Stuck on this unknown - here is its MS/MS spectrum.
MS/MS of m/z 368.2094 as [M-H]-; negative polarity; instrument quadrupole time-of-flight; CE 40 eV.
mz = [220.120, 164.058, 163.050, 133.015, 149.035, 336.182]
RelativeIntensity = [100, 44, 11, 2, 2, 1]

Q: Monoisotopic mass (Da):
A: 369.2165
Q: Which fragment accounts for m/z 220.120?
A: C10H14N5O-
Q: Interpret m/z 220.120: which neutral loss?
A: C10H12O
Q: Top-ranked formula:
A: C20H27N5O2
Q: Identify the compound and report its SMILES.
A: COCC(Cc1ccccc1)N(C)c1nc2c(cnn2C(C)(C)C)c(=O)[nH]1
Q: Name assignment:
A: 1-tert-butyl-6-[(1-methoxy-3-phenylpropan-2-yl)(methyl)amino]-1H,4H,5H-pyrazolo[3,4-d]pyrimidin-4-one
